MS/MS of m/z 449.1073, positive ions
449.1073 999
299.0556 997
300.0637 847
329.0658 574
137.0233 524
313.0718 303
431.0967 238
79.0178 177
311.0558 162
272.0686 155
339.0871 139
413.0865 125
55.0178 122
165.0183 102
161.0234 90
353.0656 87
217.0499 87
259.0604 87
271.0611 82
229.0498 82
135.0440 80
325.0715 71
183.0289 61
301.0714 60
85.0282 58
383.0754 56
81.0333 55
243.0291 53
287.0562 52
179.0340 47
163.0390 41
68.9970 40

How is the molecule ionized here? [M+H]+
What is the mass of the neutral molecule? 448.1006
Possible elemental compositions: C21H20O11 (-1.2 ppm), C22H21FO7S (+1.8 ppm), C12H20ClF3N8O3S (-4.3 ppm); 174 CHNOPSFCl formulas within 5 ppm
What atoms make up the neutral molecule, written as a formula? C21H20O11
Main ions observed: 431.0967 C21H19O10+, 329.0658 C17H13O7+, 313.0718 C17H13O6+, 311.0558 C17H11O6+, 300.0637 C16H12O6+, 299.0556 C16H11O6+, 272.0686 C15H12O5+, 79.0178 C5H3O+
Losses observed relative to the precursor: H2O (water) to 431.0967
Into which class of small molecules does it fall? Phenylpropanoids and polyketides > Flavonoids > Flavonoid glycosides
NPClassifier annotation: Shikimates and Phenylpropanoids / Flavonoids
List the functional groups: phenol; alcohol; benzene ring
Enter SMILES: c1(O)ccc(-c2cc(=O)c3c(O)cc(O)c(C4OC(CO)C(O)C(O)C4O)c3o2)cc1O
What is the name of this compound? Orientin
Reported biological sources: Passiflora incarnata, Vitex polygama, Trollius chinensis and others
Instrument: Orbitrap ID-X, MSn scans merged into one pseudo-MS2
Collision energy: stepped or merged NCE 15/20/40/60
